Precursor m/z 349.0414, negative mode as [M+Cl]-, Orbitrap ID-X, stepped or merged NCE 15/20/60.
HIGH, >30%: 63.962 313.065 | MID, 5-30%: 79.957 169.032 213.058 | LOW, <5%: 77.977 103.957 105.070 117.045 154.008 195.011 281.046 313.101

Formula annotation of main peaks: 169.032 C8H9O2S-, 79.957 O3S-, 63.962 O2S-
Which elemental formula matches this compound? C16H14N2O3S
RDBE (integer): 11
Substructure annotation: amide, nitrile, benzene ring
Structure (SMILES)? C(C(=O)Nc1ccc(C#N)cc1)S(=O)(=O)Cc1ccccc1
